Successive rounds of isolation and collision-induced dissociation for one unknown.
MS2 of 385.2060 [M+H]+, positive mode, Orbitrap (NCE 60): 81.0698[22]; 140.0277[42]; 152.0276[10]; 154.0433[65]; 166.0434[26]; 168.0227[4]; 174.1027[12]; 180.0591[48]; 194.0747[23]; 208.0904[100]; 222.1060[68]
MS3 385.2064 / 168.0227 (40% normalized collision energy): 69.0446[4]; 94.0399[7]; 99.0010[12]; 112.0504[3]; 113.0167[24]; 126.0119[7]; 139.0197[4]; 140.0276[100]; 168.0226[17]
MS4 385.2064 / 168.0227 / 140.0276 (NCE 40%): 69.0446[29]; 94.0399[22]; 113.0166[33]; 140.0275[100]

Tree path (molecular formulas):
C21H29N4OS+, minus C15H23N gives C6H6N3OS+, minus CO gives C5H6N3S+
Suggest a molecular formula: C21H28N4OS. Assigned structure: CCc1cccc(C)c1NC(=O)CSc1nccnc1N1CCCC(C)C1. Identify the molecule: N-(2-ethyl-6-methylphenyl)-2-((3-(3-methylpiperidin-1-yl)pyrazin-2-yl)thio)acetamide.
